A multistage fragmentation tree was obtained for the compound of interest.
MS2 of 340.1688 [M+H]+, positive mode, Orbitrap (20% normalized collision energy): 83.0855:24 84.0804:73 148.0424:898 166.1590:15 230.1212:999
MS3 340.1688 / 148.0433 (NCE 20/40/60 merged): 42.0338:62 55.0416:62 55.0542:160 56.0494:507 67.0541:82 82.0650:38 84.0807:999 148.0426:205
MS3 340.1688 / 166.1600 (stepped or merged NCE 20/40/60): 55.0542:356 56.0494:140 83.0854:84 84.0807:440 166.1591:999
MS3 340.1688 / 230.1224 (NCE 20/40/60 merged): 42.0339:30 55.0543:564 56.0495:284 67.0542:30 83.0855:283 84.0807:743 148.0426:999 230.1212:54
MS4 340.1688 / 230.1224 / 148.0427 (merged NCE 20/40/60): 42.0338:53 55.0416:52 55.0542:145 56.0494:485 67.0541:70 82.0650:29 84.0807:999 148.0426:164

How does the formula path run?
C16H26N3O3S+, minus C11H16N2O gives C5H10NO2S+
C16H26N3O3S+, minus C5H6N2O gives C11H20NO2S+, minus C6H10 gives C5H10NO2S+
{"formula": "C16H25N3O3S", "smiles": "Cc1ccc(OC2CCCN(S(=O)(=O)C3CCCCC3)C2)nn1"}
